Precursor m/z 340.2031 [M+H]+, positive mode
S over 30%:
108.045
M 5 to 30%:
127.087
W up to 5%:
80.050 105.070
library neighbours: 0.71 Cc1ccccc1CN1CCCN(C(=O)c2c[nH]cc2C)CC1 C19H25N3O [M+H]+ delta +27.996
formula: C20H25N3O2
fragments: 127.087 C6H11N2O+; 108.045 C6H6NO+; 80.050 C5H6N+
smiles: Cn1cccc1C(=O)N1CCCN(C(=O)CCc2ccccc2)CC1
name: 1-[4-(1-methyl-1H-pyrrole-2-carbonyl)-1,4-diazepan-1-yl]-3-phenylpropan-1-one
instrument: Bruker timsTOF Pro 2
collision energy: 40 eV
ccs: 175.0
